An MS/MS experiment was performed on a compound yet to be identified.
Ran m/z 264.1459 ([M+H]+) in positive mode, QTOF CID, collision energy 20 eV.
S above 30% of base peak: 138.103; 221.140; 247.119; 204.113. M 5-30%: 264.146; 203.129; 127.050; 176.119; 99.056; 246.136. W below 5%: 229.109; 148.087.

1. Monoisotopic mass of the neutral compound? 263.1382
2. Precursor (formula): C12H18N5O2+
3. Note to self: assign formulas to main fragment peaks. 247.119 C12H15N4O2+, 221.140 C11H17N4O+, 204.113 C11H14N3O+, 203.129 C11H15N4+, 176.119 C10H14N3+, 138.103 C7H12N3+, 127.050 C5H7N2O2+, 99.056 C4H7N2O+
4. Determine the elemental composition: C12H17N5O2
5. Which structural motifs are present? amide; urea; pyrazole
6. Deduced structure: NC(=O)NC1(C(=O)Nc2cc3n(n2)CCCC3)CC1
